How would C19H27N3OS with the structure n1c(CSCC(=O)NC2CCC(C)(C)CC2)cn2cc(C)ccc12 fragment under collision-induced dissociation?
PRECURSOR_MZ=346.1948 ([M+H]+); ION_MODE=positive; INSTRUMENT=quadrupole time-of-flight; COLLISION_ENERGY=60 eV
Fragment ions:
(92.050 15) C6H6N+
(117.045 2) C7H5N2+
(119.061 55) C7H7N2+
(133.077 12) C8H9N2+
(145.077 100) C9H9N2+
(177.049 9) C9H9N2S+
